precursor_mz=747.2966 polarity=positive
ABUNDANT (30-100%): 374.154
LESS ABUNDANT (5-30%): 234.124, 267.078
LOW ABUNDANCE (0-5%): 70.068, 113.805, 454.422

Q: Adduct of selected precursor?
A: [2M+H]+
Q: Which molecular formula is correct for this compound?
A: C19H23N3O3S
Q: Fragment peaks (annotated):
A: 267.078 C12H15N2O3S+
Q: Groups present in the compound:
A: amide, sulfonamide, benzene ring
Q: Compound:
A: 4-{1-ethyl-1H,2H,3H,4H-pyrrolo[1,2-a]pyrazine-2-carbonyl}-N-(prop-2-en-1-yl)benzene-1-sulfonamide
Q: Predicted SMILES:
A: C=CCNS(=O)(=O)c1ccc(C(=O)N2CCn3cccc3C2CC)cc1
Q: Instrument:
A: Bruker timsTOF Pro 2
Q: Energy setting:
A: 40 eV
Q: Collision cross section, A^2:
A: 273.2
